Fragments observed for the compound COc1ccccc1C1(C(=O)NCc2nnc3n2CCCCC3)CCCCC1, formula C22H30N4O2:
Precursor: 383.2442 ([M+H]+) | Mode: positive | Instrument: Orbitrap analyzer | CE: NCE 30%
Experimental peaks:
121.0647 [999] C8H9O+, 150.1025 [52] C8H12N3+, 152.1180 [36] C8H14N3+, 167.1292 [909] C8H15N4+, 181.1448 [351], 189.1274 [898] C13H17O+, 383.2443 [212] C22H31N4O2+
